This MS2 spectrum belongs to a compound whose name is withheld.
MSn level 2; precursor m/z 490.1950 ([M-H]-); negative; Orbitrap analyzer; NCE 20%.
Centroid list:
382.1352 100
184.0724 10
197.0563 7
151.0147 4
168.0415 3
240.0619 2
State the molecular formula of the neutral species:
C22H29N5O8
Enter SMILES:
CCOC(=O)C=CC(=O)N(CC(N)=O)NC(=O)C(C)NC(=O)C(C)NC(=O)OCc1ccccc1
